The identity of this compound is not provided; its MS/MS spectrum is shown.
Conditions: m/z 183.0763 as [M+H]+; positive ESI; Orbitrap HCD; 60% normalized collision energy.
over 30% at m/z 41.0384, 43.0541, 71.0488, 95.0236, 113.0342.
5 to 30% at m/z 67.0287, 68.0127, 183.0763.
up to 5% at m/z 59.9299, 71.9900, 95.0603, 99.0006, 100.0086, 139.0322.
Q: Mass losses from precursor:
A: C4H8O2 (C4H8O2) to 95.0236
Q: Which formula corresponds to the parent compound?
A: C8H10N2O3
Q: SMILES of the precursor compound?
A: c1(C(=O)O)cn(C2CCOC2)cn1
